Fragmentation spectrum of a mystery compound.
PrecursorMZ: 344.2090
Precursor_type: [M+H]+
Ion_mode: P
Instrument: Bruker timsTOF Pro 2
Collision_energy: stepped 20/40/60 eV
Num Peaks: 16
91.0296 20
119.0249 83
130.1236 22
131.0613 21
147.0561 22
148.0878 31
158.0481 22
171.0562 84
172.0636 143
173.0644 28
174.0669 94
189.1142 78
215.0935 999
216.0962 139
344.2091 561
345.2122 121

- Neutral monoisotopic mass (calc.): 343.2008
- Give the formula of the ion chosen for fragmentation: C18H26N5O2+
- Give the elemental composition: C18H25N5O2
- Unsaturation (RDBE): 9
- Structure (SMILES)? Cc1cc(C)n(-c2ccc(NC(=O)NCCC3CCCCO3)cn2)n1
